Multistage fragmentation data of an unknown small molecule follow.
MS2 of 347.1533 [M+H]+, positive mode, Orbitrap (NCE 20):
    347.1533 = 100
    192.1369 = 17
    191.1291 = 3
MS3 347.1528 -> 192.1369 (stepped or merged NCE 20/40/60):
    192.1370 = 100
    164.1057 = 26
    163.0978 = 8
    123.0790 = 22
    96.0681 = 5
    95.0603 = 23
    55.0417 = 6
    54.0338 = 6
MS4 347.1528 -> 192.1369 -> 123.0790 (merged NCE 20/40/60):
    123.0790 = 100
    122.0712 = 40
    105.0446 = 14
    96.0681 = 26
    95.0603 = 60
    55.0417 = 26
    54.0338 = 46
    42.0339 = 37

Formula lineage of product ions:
C17H23N4O2S+ -(C7H7O2S)-> C10H16N4+ -(C4H7N)-> C6H9N3+
Which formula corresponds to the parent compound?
C17H22N4O2S
SMILES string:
Cc1ccc(S(=O)(=O)Nc2c(C)nc(N3CCCC3)nc2C)cc1
